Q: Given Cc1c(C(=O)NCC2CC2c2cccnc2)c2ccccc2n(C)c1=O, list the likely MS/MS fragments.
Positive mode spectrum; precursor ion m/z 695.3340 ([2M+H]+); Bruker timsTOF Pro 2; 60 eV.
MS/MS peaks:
120.0803 21 C8H10N+
130.0651 64 C9H8N+
132.0810 252 C9H10N+
172.0745 62 C11H10NO+
200.0713 152 C12H10NO2+
217.0982 92 C12H13N2O2+
348.1712 999 C21H22N3O2+
Ion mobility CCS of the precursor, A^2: 249.1
